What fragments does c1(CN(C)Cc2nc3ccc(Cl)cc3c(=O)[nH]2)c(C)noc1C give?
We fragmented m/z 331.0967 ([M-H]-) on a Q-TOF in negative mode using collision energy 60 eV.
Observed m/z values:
192.010 (100)  193.017 (37)(C9H6ClN2O-)  149.999 (21)(C7H3ClN2-)  222.045 (21)(C10H9ClN3O-)  179.001 (17)(C8H4ClN2O-)  171.043 (11)  191.001 (5)(C9H4ClN2O-)  157.040 (3)(C9H5N2O-)
218.011 (3)(C10H5ClN3O-)  151.008 (3)(C7H4ClN2-)  171.047 (3)  169.030 (2)  207.021 (2)  151.991 (2)
CCS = 176.9
